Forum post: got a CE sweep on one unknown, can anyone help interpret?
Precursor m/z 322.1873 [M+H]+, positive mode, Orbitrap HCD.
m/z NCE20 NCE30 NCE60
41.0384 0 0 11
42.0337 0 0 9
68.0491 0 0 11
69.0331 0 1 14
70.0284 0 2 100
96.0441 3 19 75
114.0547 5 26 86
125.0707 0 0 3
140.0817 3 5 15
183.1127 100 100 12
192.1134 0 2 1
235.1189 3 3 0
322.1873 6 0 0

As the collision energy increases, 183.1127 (C9H15N2O2+) gives way to 70.0284 (C3H4NO+) as the dominant ion.
Fragments	183.1127 C9H15N2O2+; 140.0817 C6H10N3O+; 114.0547 C5H8NO2+; 96.0441 C5H6NO+; 70.0284 C3H4NO+; 69.0331 C4H5O+; 68.0491 C4H6N+; 41.0384 C3H5+
Formula	C15H23N5O3
Smiles	CN(C)c1ccc(OC2CCN(C(=O)N3CCOCC3)C2)nn1
